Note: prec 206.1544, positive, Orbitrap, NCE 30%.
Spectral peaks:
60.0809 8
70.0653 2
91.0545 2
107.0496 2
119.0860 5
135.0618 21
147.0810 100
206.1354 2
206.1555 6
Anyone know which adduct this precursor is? [M+H]+. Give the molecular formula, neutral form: C13H19NO. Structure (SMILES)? c1cc(O)c2c(c1)CC(NCCC)CC2.
